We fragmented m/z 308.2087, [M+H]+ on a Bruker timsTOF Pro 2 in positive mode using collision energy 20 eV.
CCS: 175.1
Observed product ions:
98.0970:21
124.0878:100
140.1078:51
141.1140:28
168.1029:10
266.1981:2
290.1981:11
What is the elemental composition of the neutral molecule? C15H25N5O2
Which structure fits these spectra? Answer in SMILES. CCn1nc(C)c(CNC(=O)C(CC2CCC2)NC(C)=O)n1
